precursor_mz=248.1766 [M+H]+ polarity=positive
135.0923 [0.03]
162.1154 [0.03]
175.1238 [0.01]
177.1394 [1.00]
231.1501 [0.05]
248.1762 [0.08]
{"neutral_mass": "247.1685", "formula": "C14H21N3O", "precursor_ion": "C14H22N3O+", "fragments": "231.1501 C14H19N2O+, 177.1394 C11H17N2+, 135.0923 C8H11N2+", "smiles": "CC1CN(C)c2ccccc2N(C(=O)C(C)N)C1", "instrument": "Bruker timsTOF Pro 2", "collision_energy": "20 eV", "ccs": "156.3"}
